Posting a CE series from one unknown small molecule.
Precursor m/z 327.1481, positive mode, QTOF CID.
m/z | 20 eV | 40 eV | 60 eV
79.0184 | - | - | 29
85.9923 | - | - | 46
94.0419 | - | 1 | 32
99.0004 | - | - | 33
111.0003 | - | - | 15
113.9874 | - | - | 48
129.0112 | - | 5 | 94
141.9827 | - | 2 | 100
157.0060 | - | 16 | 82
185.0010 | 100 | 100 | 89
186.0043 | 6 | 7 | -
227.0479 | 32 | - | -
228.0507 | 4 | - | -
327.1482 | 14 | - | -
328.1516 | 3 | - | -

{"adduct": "[M+H]+", "fragments": "227.0479 C11H12ClO3+, 185.0010 C8H6ClO3+, 157.0060 C7H6ClO2+, 129.0112 C6H6ClO+, 111.0003 C6H4Cl+, 79.0184 C5H3O+", "formula": "C16H23ClN2O3", "smiles": "COc1cc(C(=O)N2CCNC(C)C2)cc(Cl)c1OC(C)C"}
